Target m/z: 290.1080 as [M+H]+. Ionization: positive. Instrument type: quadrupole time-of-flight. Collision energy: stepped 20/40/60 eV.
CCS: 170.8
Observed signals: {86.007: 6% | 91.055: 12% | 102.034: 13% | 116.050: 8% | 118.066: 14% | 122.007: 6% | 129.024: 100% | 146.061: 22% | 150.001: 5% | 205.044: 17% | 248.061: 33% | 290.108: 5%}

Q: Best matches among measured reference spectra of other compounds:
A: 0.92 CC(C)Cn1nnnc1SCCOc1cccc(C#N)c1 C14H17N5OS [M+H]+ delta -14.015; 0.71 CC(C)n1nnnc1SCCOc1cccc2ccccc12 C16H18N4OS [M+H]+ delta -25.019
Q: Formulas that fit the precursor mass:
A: C10H22ClFNO3P (-0.9 ppm), C13H15N5OS (+3.4 ppm), C8H21FN3O3PS (-6.2 ppm), C14H16N3O2P (+9.4 ppm); 34 CHNOPSFCl formulas within 10 ppm
Q: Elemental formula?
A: C13H15N5OS
Q: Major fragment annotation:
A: 248.061 C10H10N5OS+; 146.061 C9H8NO+; 129.024 C3H5N4S+; 118.066 C8H8N+; 116.050 C8H6N+; 102.034 C7H4N+; 91.055 C7H7+
Q: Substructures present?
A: nitrile; thioether; benzene ring
Q: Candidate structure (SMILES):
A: c1ccc(OCCSc2nnnn2C(C)C)cc1C#N
